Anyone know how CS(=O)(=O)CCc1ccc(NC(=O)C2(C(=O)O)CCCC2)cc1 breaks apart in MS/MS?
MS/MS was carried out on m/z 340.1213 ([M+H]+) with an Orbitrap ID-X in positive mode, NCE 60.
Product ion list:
120.081 / 100 (C8H10N+)
67.054 / 86 (C5H7+)
146.060 / 37 (C9H8NO+)
118.065 / 23 (C8H8N+)
200.071 / 20 (C12H10NO2+)
128.049 / 7 (C9H6N+)
95.049 / 7 (C6H7O+)
186.128 / 6 (C13H16N+)
